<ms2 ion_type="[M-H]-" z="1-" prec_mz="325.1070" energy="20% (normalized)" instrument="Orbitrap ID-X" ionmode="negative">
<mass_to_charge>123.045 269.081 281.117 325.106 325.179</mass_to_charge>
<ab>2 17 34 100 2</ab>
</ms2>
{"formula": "C19H18O5", "fragments": "281.117 C18H17O3-, 269.081 C16H13O4-", "groups": "lactone, phenol, benzene ring", "smiles": "CC=C(C)c1cc(O)c(C)c2c1Oc1cc(O)cc(C)c1C(=O)O2", "name": "Unguinol", "main_genus": "Aspergillus"}
